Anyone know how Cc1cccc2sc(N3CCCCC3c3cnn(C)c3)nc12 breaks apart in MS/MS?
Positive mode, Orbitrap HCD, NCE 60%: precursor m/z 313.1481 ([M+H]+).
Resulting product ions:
|| m/z || RelativeIntensity [%] || Ion ||
|| 67.0541 || 12 || C5H7+ ||
|| 80.0494 || 13 || C5H6N+ ||
|| 93.0572 || 12 || C6H7N+ ||
|| 94.0650 || 20 || C6H8N+ ||
|| 95.0603 || 100 || C5H7N2+ ||
|| 108.0807 || 13 || C7H10N+ ||
|| 121.0760 || 37 || C7H9N2+ ||
|| 133.0760 || 11 || C8H9N2+ ||
|| 138.0372 || 10 ||  ||
|| 149.1073 || 42 || C9H13N2+ ||
|| 150.0371 || 18 || C8H8NS+ ||
|| 164.0403 || 10 || C8H8N2S+ ||
|| 165.0481 || 26 || C8H9N2S+ ||
|| 177.0481 || 56 || C9H9N2S+ ||
|| 203.0638 || 68 || C11H11N2S+ ||
|| 231.0952 || 29 || C13H15N2S+ ||
